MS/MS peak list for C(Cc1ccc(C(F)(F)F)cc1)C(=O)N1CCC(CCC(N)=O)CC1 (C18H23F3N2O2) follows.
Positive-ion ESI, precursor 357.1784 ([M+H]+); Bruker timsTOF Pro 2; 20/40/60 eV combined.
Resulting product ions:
82.066	26
95.086	37
96.082	29
122.097	175
133.046	186
140.108	999
153.052	151
157.134	375
159.042	44
173.058	188
317.166	29
337.173	232
357.179	781
Collision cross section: 176.8
